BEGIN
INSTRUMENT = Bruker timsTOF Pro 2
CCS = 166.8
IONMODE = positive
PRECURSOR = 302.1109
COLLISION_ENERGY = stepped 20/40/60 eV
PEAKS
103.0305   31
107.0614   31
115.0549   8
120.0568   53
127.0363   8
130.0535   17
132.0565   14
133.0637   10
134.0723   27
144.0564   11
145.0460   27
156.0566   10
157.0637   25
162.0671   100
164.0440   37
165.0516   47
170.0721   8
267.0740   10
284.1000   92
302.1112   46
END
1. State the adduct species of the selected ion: [M+H]+
2. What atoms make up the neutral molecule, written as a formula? C16H13F2N3O
3. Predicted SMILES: N#Cc1cccnc1N1CC(O)CC1c1ccc(F)c(F)c1
4. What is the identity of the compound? 2-[2-(3,4-difluorophenyl)-4-hydroxypyrrolidin-1-yl]pyridine-3-carbonitrile
